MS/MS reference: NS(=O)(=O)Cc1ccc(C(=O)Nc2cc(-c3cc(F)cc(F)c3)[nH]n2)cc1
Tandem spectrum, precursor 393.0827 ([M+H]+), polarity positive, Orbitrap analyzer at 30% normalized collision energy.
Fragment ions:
strong: 284.0997 [C16H12F2N3+] 312.0944 [C17H12F2N3O+] 313.1022 [C17H13F2N3O+]. medium: 118.0413 198.0219 [C8H8NO3S+] 295.0916 375.0717 [C17H13F2N4O2S+] 393.0824 [C17H15F2N4O3S+].
